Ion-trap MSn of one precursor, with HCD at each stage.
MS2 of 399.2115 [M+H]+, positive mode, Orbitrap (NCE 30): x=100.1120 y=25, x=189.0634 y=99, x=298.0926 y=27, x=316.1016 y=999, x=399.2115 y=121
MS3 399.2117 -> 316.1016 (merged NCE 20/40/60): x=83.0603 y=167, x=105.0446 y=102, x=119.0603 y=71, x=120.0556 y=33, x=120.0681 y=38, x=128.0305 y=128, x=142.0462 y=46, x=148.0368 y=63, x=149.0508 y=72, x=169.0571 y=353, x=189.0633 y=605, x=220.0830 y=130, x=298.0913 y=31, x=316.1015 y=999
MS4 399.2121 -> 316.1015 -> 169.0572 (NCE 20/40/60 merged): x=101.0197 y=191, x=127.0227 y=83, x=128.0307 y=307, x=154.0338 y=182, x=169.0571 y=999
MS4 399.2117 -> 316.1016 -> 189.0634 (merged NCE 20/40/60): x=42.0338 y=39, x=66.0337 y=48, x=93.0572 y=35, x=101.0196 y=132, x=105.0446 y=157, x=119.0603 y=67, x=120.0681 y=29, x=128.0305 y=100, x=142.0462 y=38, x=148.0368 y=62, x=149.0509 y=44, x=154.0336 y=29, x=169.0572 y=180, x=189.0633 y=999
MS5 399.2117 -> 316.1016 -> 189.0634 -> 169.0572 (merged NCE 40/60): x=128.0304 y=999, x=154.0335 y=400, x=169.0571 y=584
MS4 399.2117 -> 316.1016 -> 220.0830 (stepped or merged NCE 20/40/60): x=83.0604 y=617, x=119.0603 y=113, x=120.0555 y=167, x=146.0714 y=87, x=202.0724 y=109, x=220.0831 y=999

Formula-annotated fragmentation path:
C18H26F3N6O+ -(C3H14FN)-> C15H12F2N5O+ -(C7H5N3O)-> C8H7F2N2+
Question: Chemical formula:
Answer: C18H25F3N6O
Question: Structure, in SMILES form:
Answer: CCCN(CCC)C(=O)c1cc2n(n1)C(C(F)(F)F)CC(c1cnn(C)c1)N2
